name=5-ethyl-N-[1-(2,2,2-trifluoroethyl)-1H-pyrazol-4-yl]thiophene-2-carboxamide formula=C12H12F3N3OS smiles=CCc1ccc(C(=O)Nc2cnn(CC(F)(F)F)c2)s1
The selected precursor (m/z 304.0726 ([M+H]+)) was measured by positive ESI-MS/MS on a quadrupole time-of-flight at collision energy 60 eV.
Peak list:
mz,intensity
67.0545,10
77.0385,28
78.0459,16
94.9947,8
96.0029,81
111.0262,19
123.9980,65
139.0214,100
